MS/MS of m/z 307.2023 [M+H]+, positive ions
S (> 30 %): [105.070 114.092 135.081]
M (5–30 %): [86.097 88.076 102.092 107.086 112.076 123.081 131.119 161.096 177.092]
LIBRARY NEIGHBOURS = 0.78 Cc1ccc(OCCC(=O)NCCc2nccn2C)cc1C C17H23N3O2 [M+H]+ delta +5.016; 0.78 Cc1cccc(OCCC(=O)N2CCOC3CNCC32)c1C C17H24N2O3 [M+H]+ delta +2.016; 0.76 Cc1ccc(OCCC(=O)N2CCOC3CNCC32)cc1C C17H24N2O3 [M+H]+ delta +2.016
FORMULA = C17H26N2O3
FRAGMENTS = 135.081 C9H11O+, 114.092 C6H12NO+, 105.070 C8H9+
SMILES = Cc1cc(C)cc(OCCC(=O)NCC2CN(C)CCO2)c1
INSTRUMENT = Bruker timsTOF Pro 2
COLLISION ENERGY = 40 eV
CCS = 165.7
